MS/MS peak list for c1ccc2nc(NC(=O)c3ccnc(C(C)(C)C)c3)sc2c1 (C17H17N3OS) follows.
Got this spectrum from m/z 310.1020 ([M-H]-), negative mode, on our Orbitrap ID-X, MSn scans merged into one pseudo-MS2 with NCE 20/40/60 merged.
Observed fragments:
large (> 30 %) | 148.0099, 294.0703, 310.1019
medium (5–30 %) | 57.9753
small (≤ 5 %) | 41.9982, 150.0017, 295.0777
